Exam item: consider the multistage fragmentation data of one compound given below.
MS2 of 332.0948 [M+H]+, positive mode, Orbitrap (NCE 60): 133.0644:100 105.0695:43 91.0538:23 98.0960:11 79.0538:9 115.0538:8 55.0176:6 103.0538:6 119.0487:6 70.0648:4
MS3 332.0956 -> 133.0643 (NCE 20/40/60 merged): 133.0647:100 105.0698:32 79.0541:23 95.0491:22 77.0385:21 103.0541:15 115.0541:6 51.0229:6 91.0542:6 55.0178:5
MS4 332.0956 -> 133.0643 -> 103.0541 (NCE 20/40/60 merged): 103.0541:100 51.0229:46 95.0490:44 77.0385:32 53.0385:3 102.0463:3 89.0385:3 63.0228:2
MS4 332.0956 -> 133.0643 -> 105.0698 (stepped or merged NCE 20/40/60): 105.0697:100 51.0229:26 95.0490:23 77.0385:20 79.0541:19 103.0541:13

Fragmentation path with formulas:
C17H18NO4S+ -(C8H9NO3S)-> C9H9O+ -(CH2O)-> C8H7+
C17H18NO4S+ -(C8H9NO3S)-> C9H9O+ -(CO)-> C8H9+
Question: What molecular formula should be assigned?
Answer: C17H17NO4S
Question: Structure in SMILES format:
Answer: O=C(CC1OCCc2ccccc21)NS(=O)(=O)c1ccccc1
